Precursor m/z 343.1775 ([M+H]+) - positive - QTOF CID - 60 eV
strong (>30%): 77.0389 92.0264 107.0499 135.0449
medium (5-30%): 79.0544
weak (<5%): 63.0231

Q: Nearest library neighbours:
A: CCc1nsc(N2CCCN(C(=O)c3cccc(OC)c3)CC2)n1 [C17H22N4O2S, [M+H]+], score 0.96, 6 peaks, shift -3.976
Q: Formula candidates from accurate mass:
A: C18H22N4O3 (+3.0 ppm), C10H26N6O5S (+4.9 ppm), C13H28F2N4S2 (-6.2 ppm); 46 CHNOPSFCl formulas within 10 ppm
Q: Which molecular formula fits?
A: C18H22N4O3
Q: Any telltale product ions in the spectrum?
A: 135.0449 = methylenedioxybenzyl or methoxybenzoyl, 77.0389 = phenyl
Q: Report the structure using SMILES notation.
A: COc1cccc(C(=O)N2CCCN(c3nc(C4CC4)no3)CC2)c1
